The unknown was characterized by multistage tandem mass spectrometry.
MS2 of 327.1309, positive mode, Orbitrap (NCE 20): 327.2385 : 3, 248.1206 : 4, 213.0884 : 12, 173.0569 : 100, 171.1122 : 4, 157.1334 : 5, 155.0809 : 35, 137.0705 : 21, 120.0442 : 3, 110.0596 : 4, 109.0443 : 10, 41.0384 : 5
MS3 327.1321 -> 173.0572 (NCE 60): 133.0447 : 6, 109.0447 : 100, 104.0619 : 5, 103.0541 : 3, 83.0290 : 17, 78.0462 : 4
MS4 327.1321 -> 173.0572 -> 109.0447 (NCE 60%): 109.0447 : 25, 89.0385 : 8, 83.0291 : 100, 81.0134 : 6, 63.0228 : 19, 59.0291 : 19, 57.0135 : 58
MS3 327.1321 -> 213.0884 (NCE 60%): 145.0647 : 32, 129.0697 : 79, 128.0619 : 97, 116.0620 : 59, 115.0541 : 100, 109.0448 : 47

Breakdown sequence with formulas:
C16H18F3N2O2+ -(C7H10N2O2)-> C9H8F3+
1. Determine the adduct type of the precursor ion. [M+H]+
2. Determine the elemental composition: C16H17F3N2O2
3. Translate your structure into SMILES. O=C(NC(CC(F)(F)F)c1ccccc1)C1CC(C2CC2)=NO1
